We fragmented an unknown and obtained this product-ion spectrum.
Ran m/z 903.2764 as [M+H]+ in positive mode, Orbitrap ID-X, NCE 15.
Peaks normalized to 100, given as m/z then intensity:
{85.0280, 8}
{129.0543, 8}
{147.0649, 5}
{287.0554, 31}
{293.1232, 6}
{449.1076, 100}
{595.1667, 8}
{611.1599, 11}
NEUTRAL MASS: 902.2692
PRECURSOR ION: C39H51O24+
FRAGMENTS: 595.1667 C27H31O15+, 293.1232 C12H21O8+, 147.0649 C6H11O4+, 129.0543 C6H9O3+, 85.0280 C4H5O2+
FORMULA: C39H50O24
RDBE: 15
CLASS: Flavonoids / Flavonoid glycosides
GROUPS: phenol; alcohol; glycoside; benzene ring
SMILES: c1cc(-c2oc3cc(OC4OC(CO)C(O)C(O)C4OC4OC(C)C(O)C(O)C4O)cc(O)c3c(=O)c2OC2OC(COC3OC(C)C(O)C(O)C3O)C(O)C(O)C2O)ccc1O
